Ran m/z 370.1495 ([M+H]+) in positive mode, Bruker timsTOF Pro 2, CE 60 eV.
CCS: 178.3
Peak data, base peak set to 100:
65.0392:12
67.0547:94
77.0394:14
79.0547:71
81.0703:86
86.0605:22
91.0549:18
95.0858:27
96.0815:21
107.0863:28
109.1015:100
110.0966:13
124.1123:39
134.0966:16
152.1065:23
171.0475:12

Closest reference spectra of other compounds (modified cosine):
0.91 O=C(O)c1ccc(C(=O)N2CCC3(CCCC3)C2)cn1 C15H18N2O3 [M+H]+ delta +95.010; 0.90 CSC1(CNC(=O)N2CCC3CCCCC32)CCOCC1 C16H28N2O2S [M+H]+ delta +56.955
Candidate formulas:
C12H24ClN5O6 (+1.9 ppm), C16H18F3N5O2 (+2.6 ppm), C16H27ClF2NO2P (-3.7 ppm), C11H21F2N7O3S (+7.5 ppm), C22H16FN5 (+8.8 ppm); 79 CHNOPSFCl formulas within 10 ppm
Which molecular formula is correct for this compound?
C16H18F3N5O2
Best-matching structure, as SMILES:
FC(F)(F)c1nn(C)cc1-c1noc(C2(C3CCCC3)CCNC2=O)n1
Annotated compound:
3-cyclopentyl-3-{3-[1-methyl-3-(trifluoromethyl)-1H-pyrazol-4-yl]-1,2,4-oxadiazol-5-yl}pyrrolidin-2-one
